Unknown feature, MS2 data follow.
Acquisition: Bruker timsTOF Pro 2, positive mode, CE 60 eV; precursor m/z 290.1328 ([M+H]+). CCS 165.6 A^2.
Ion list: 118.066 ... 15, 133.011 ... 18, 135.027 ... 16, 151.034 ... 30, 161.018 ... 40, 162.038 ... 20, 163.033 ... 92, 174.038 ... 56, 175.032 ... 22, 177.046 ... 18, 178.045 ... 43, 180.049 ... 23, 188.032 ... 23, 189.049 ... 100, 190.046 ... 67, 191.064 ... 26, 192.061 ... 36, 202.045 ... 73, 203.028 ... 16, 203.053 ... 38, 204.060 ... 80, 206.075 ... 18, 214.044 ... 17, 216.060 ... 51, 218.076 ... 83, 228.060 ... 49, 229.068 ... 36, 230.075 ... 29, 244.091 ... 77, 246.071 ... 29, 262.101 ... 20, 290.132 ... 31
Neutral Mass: 289.1249
Formula: C15H19N3OS
Smiles: OC1CCCN(c2ncnc3sc4c(c23)CCCC4)C1
